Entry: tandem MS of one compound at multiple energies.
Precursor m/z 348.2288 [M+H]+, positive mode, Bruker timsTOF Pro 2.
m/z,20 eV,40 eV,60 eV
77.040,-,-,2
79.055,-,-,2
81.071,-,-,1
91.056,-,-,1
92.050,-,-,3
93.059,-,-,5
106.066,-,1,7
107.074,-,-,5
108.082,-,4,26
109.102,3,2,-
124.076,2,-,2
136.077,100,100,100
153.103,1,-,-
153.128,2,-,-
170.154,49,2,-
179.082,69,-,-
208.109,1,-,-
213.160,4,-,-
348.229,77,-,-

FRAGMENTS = 179.082 C9H11N2O2+; 170.154 C10H20NO+; 136.077 C8H10NO+; 108.082 C7H10N+
FORMULA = C19H29N3O3
SMILES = Cc1ccc(CNC(=O)N2CC3(CCOCC3)C2C(C)C)c(=O)n1C
